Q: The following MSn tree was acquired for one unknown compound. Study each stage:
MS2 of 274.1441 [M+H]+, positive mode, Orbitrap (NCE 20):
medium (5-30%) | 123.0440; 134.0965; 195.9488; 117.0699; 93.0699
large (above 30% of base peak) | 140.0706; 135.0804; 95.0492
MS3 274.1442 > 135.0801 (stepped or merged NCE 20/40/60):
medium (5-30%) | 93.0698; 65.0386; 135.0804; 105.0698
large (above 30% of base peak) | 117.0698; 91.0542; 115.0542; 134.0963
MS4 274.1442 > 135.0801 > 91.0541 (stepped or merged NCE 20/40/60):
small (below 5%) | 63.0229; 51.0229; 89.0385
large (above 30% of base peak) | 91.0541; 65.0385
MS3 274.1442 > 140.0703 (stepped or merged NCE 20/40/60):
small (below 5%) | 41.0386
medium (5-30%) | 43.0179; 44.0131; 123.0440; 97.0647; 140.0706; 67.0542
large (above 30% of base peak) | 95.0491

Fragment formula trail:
C16H20NO3+ -(C7H9NO2)-> C9H11O+ -(C2H4O)-> C7H7+
C16H20NO3+ -(C9H10O)-> C7H10NO2+
{"formula": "C16H19NO3", "smiles": "Cc1ccc(CC(=O)NC(CO)c2ccccc2C)o1"}
